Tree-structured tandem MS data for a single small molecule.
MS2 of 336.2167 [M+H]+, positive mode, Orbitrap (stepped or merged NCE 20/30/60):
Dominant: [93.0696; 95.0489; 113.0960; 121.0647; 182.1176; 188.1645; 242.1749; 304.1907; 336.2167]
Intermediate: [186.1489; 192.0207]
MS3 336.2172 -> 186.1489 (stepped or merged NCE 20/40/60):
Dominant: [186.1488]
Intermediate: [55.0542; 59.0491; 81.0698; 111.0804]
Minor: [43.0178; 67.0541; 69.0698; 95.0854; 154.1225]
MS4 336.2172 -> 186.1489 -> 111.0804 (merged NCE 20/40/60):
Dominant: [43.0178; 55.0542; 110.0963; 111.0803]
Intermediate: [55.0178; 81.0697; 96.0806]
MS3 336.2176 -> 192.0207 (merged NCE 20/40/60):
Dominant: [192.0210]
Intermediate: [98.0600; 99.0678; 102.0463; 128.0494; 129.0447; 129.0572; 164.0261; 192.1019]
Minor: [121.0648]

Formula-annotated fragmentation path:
C19H30NO4+ -(C9H10O2)-> C10H20NO2+ -(C3H9NO)-> C7H11O+
What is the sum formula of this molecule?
C19H29NO4
Assigned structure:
COCCN(CC1(C)CCOCC1)C(=O)C(C)Oc1ccccc1
